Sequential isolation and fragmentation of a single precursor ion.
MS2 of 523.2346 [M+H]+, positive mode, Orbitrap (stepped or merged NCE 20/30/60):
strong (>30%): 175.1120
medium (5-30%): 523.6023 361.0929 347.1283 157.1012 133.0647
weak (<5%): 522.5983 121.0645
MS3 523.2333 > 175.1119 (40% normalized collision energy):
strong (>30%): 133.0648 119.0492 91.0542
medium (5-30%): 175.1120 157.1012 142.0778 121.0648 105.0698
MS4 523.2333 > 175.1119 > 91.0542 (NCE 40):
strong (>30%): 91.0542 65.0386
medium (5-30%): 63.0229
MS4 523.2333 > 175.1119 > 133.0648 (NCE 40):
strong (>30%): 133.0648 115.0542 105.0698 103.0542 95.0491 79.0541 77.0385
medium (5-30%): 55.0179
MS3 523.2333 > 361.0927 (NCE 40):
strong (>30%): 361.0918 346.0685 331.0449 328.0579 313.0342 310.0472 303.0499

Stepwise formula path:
C30H35O8+ -(C18H20O7)-> C12H15O+ -(C5H8O)-> C7H7+
C30H35O8+ -(C18H20O7)-> C12H15O+ -(C3H6)-> C9H9O+
{"formula": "C30H34O8", "class": "Benzenoids > Phenols > Benzenediols", "smiles": "COC(=O)C1(Cc2ccc(O)c(CC=C(C)C)c2)OC(=O)C(OC)=C1c1cc(O)c(O)c(CC=C(C)C)c1"}
